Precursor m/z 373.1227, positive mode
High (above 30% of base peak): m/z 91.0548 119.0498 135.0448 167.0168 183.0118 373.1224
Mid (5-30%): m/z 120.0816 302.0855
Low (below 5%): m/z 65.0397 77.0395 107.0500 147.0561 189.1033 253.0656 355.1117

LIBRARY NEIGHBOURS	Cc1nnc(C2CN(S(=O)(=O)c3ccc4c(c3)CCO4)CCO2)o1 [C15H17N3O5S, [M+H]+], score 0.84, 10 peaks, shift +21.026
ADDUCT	[M+H]+
FORMULA	C19H20N2O4S
FRAGMENTS	302.0855 C16H16NO3S+, 183.0118 C8H7O3S+, 167.0168 C8H7O2S+, 119.0498 C8H7O+, 91.0548 C7H7+
SMILES	Cc1ccc(N2CCC(NS(=O)(=O)c3ccc4c(c3)CCO4)C2=O)cc1
NAME	N-[1-(4-methylphenyl)-2-oxopyrrolidin-3-yl]-2,3-dihydro-1-benzofuran-5-sulfonamide
INSTRUMENT	Bruker timsTOF Pro 2
COLLISION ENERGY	20/40/60 eV combined
CCS	191.1
